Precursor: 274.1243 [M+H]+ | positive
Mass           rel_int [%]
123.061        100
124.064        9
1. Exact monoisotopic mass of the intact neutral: 273.1165
2. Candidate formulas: C16H16FNO2 (+1.9 ppm), C8H15N7O4 (-5.6 ppm), C9H13F2N7O (+7.5 ppm), C10H21ClFNO4 (+9.9 ppm); 21 CHNOPSFCl formulas within 10 ppm
3. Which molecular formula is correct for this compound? C16H16FNO2
4. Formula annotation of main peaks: 123.061 C8H8F+
5. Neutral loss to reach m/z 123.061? C8H9NO2
6. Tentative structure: c1cc(C(=O)O)ccc1CNCc1ccc(F)c(C)c1
7. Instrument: Bruker timsTOF Pro 2
8. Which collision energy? 20 eV
9. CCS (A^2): 170.8
